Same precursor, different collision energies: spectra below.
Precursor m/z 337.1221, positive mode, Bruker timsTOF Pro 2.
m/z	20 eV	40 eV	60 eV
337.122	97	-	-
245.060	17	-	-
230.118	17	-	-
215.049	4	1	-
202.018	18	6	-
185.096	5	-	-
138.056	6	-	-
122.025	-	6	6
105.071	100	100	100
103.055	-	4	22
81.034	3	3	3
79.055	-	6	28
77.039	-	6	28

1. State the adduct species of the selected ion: [M+H]+
2. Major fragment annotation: 245.060 C9H13N2O4S+; 230.118 C14H16NO2+; 202.018 C7H8NO4S+; 105.071 C8H9+; 103.055 C8H7+; 79.055 C6H7+; 77.039 C6H5+
3. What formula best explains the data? C16H20N2O4S
4. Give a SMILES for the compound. Cc1ccccc1CN(C)C(=O)c1ccc(CNS(C)(=O)=O)o1
